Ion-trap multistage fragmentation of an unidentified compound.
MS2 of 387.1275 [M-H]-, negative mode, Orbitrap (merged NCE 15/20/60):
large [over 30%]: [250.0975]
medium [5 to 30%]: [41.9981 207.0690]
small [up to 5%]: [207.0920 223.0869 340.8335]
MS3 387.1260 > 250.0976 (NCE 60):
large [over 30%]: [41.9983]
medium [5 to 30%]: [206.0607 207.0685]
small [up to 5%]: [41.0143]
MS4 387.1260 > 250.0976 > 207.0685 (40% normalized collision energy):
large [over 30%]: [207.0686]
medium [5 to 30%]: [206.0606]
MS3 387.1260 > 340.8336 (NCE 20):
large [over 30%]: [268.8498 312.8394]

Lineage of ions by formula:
C22H16FN4O2- -(C7H4FNO)-> C15H12N3O- -(CH3N2)-> C14H9NO-
- Assigned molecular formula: C22H17FN4O2
- Give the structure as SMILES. O=C(Nc1ccccc1F)NC1N=C(c2ccccc2)c2ccccc2NC1=O
